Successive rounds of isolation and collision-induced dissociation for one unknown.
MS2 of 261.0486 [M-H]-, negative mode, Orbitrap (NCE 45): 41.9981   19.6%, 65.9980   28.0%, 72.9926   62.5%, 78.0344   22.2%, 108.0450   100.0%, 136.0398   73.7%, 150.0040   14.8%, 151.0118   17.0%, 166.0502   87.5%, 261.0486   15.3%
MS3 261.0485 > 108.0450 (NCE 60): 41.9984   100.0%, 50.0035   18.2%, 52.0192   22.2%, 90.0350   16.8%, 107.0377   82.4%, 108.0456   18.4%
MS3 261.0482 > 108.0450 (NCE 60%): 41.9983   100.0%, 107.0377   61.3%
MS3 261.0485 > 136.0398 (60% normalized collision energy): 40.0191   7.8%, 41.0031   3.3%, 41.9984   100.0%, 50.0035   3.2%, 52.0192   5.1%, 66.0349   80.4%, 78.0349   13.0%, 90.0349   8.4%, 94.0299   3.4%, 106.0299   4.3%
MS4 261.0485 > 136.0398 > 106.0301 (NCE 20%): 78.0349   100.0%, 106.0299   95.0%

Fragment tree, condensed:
C10H8F3N2O3- -(C4H2F3NO2)-> C6H6NO-
C10H8F3N2O3- -(C4H2F3NO2)-> C6H6NO-
{"formula": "C10H9F3N2O3", "smiles": "O=C(Nc1cc(C(F)(F)F)no1)C1C2COCC21"}
